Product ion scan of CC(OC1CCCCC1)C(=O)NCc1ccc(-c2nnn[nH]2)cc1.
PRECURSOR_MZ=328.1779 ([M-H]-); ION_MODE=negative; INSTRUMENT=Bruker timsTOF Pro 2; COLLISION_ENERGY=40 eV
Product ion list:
70.0305 14
88.0410 73
95.0499 2
97.0671 18
99.0818 17
119.0507 5
170.1188 100
CCS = 186.3
